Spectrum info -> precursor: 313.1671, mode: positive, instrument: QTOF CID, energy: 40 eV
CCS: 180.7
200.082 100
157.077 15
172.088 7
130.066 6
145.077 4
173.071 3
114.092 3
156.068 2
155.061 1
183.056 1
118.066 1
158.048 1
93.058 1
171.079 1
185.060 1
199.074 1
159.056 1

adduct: [M+H]+
candidate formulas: C12H23F3N4S (+0.9 ppm), C17H20N4O2 (+3.8 ppm), C14H21F5N2 (-8.5 ppm), C22H20N2 (-9.1 ppm); 30 CHNOPSFCl formulas within 10 ppm
formula: C17H20N4O2
fragments: 200.082 C11H10N3O+, 172.088 C10H10N3+, 157.077 C10H9N2+, 145.077 C9H9N2+
rdbe: 10
smiles: Cc1c(NC(=O)N2C3CCC2COC3)cnn1-c1ccccc1
